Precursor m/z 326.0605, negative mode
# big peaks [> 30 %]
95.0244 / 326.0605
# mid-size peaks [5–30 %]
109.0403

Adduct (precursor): [M-H]-
Formula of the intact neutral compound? C13H14FN3O4S
Fragment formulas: 109.0403 C5H5N2O-, 95.0244 C4H3N2O-
Any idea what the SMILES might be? COc1ccc(F)cc1S(=O)(=O)NCCn1ncccc1=O
Which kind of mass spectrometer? Orbitrap ID-X
CE: NCE 20
